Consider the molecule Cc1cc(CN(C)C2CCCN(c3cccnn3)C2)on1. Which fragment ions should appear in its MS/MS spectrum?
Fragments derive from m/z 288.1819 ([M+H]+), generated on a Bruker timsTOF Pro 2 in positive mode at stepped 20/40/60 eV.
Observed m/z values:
81.045 = 4 (C4H5N2+) / 107.061 = 3 (C6H7N2+) / 108.056 = 20 (C5H6N3+) / 120.056 = 13 (C6H6N3+) / 133.064 = 2 / 134.072 = 18 (C7H8N3+) / 162.103 = 100 (C9H12N3+) / 288.182 = 17 (C15H22N5O+)
Ion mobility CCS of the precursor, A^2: 163.2
